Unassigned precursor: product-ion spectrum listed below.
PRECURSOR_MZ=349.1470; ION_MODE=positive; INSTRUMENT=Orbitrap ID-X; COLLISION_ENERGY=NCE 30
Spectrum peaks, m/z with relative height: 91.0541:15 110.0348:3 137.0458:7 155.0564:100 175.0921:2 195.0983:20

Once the [M+H]+ adduct is accounted for, M = 349.1470 - 1.0073 = 348.1397 Da.
Candidate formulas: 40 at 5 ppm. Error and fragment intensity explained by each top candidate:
C17H18F2N4O2 -0.2 ppm, 100%
C12H16N10O3 -2.8 ppm, 100%
C14H19F3N4O3 -3.5 ppm, 100%
Peak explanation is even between C17H18F2N4O2 and C12H16N10O3. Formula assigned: C17H18F2N4O2 (-0.2 ppm, RDBE 10).
Fragment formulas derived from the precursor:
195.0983 C12H13F2+, loss of C5H6N4O2
155.0564 C5H7N4O2+, loss of C12H12F2
137.0458 C5H5N4O+, loss of C12H14F2O
91.0541 C7H7+, loss of C10H12F2N4O2
Fragmentation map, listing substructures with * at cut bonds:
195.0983 *C1(c2ccccc2)CCC(F)(F)CC1
155.0564 *Nc1ncc(C(=O)NO)cn1
137.0458 *NC(=O)c1cnc(N*)nc1
What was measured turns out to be O=C(NO)c1cnc(NC2(c3ccccc3)CCC(F)(F)CC2)nc1, i.e. C17H18F2N4O2.
Assigned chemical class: Pyrimidines and pyrimidine derivatives
